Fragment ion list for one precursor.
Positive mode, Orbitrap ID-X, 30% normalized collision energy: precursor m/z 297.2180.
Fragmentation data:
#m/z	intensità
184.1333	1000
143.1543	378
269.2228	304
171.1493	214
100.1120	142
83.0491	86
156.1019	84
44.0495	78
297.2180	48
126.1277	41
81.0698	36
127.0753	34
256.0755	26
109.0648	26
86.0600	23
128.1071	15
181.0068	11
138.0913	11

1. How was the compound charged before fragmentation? [M+H]+
2. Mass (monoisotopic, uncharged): 296.2100
3. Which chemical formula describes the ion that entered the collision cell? C16H29N2O3+
4. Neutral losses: CO (carbon monoxide) to 269.2228
5. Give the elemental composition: C16H28N2O3
6. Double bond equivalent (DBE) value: 4
7. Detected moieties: amide, lactam
8. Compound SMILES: CC(C)CC1C(=O)NCCCN1C(=O)CCC1CCOC1
